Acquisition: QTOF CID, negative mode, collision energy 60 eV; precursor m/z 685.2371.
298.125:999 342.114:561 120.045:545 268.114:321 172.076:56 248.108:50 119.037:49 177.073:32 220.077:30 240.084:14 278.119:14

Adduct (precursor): [2M-H]-
Calc. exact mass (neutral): 343.1220
Molecular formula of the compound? C19H18FNO4
Calc. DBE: 11
Write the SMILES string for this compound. c1(F)cccc(C2(NC(=O)c3cccc(C(=O)O)c3)CCOCC2)c1
